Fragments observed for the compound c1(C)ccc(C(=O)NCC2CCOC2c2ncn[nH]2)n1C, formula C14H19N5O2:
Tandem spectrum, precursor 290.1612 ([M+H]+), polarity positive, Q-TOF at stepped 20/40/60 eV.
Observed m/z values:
67.054:2%
94.065:8%
96.081:5%
122.060:100%
126.055:2%
152.082:5%
195.088:44%
290.162:5%
CCS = 168.7
